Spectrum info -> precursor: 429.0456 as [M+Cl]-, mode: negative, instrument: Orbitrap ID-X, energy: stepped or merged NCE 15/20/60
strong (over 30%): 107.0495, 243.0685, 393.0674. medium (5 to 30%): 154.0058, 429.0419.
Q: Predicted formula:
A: C18H19ClN2O4S
Q: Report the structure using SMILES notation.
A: Cc1cccc(OCC(=O)Nc2ccc(Cl)c(N3CCCS3(=O)=O)c2)c1
